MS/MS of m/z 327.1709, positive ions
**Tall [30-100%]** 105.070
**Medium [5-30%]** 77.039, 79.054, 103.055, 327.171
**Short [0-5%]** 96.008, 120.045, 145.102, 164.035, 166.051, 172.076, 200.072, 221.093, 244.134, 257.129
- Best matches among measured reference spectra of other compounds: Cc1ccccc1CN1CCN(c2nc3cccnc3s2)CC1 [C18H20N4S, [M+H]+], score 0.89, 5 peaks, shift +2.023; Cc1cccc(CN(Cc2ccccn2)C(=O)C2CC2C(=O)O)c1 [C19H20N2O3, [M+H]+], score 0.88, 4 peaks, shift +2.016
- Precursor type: [M+H]+
- Which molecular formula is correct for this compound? C19H22N2O3
- In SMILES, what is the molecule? Cc1cccc(CN(C(=O)c2ncoc2C2CCCO2)C2CC2)c1
- Identity: N-cyclopropyl-N-[(3-methylphenyl)methyl]-5-(oxolan-2-yl)-1,3-oxazole-4-carboxamide
- Which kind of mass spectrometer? Bruker timsTOF Pro 2
- Collision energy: 20/40/60 eV combined
- CCS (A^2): 175.8
